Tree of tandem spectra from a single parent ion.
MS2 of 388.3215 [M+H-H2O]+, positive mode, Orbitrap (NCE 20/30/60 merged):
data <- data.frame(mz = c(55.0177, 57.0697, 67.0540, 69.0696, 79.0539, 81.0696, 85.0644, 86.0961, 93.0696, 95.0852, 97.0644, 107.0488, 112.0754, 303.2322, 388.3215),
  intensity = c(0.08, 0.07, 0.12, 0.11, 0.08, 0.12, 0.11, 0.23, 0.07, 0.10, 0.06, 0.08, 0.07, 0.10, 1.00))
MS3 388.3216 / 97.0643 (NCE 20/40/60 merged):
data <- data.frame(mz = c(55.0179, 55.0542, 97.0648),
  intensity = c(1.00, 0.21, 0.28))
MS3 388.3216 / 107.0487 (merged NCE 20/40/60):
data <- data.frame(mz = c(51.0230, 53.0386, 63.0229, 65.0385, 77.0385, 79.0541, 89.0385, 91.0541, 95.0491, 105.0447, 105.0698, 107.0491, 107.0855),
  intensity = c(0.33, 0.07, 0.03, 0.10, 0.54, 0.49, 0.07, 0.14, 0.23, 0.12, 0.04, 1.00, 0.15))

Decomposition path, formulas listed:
C25H42NO2+, minus C19H33NO gives C6H9O+
C25H42NO2+, minus C18H35NO gives C7H7O+
- From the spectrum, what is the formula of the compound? C25H43NO3
- Output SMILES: CCCCCC=CC(CCCCCCCC=CC=CC(=O)N1CCCCC1)OO
